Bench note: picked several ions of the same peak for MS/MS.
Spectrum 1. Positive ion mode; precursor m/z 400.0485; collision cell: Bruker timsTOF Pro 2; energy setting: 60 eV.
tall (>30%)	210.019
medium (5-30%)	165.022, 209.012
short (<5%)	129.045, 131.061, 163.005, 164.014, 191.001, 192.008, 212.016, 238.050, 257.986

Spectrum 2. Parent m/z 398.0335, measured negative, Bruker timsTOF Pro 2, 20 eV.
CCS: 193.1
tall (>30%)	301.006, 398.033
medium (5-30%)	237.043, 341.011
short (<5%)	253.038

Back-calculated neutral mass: 399.0412 from 400.0485 as [M+H]+, 399.0408 from 398.0335 as [M-H]-.
- Chemical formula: C14H14ClN5O5S
- Main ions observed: from the [M+H]+ precursor, 209.012 C9H6ClN2O2+, 129.045 C8H5N2+
- Structural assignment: CCOC(=O)c1c(Cl)c2ncc(S(=O)(=O)Nc3noc(C)n3)cc2n1C
